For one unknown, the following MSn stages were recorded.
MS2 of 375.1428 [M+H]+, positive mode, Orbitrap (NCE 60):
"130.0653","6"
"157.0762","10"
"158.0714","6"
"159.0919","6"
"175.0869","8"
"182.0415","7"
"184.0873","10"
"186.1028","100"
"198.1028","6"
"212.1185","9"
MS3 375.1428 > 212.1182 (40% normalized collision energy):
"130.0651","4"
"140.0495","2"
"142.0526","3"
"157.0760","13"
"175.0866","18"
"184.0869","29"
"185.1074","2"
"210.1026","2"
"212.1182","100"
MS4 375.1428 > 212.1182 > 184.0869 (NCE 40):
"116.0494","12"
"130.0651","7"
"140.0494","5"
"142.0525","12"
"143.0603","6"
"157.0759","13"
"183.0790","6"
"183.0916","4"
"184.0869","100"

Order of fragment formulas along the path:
C19H18F3N4O+ -(C6H4F3NO)-> C13H14N3+ -(C2H4)-> C11H10N3+
Question: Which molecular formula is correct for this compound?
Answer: C19H17F3N4O
Question: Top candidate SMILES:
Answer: N#Cc1cc2c(nc1N1CC(Oc3ccnc(C(F)(F)F)c3)C1)CCCC2
